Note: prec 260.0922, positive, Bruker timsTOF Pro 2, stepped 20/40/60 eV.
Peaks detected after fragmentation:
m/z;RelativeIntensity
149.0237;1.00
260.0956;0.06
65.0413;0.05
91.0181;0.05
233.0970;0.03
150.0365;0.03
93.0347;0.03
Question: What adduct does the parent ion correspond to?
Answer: [M+H-H2O]+
Question: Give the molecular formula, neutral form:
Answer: C14H15NO5
Question: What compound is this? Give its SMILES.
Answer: O1COc2c1cccc2C(=O)N1CCCC(C(=O)O)C1
